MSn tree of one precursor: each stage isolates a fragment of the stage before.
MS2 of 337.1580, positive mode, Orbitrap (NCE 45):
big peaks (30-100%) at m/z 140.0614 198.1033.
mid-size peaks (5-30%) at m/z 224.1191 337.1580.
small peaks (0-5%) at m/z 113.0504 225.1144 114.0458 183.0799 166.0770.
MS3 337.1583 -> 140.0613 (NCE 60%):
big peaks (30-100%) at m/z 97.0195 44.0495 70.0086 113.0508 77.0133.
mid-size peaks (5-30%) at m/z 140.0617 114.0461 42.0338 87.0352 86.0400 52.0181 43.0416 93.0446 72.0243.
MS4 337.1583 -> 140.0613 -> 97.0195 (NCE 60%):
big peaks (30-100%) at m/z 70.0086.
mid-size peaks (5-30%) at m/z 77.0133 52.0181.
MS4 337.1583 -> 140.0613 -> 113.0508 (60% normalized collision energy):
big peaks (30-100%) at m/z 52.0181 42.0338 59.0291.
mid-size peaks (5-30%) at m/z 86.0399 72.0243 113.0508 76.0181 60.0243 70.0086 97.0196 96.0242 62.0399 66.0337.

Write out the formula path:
C15H19F2N6O+ -(C9H12FN3O)-> C6H7FN3+ -(C2H5N)-> C4H2FN2+
C15H19F2N6O+ -(C9H12FN3O)-> C6H7FN3+ -(CHN)-> C5H6FN2+
{"adduct": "[M+H]+", "formula": "C15H18F2N6O", "smiles": "CC(C)c1nc(N2CCN(c3ncncc3F)CC2)[nH]c(=O)c1F"}
